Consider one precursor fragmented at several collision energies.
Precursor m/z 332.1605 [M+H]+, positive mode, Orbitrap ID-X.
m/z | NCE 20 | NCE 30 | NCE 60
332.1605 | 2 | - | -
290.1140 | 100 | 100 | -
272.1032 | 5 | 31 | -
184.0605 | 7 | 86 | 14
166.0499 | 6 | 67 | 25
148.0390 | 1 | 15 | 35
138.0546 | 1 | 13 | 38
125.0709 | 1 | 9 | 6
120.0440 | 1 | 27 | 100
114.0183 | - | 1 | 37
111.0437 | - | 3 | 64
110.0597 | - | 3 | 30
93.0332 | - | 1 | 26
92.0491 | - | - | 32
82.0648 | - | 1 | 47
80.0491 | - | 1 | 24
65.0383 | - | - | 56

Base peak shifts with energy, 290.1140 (C14H16N3O4+) first, then 120.0440 (C7H6NO+) at the top of the ramp.
FRAGMENTS: 290.1140 C14H16N3O4+; 272.1032 C14H14N3O3+; 166.0499 C8H8NO3+; 148.0390 C8H6NO2+; 138.0546 C7H8NO2+; 120.0440 C7H6NO+; 110.0597 C6H8NO+; 93.0332 C6H5O+
FORMULA: C17H21N3O4
SMILES: c1cc(CNC(=O)c2ncoc2C2CCCO2)cc(OC(C)C)n1
NAME: 5-(oxolan-2-yl)-N-{[2-(propan-2-yloxy)pyridin-4-yl]methyl}-1,3-oxazole-4-carboxamide
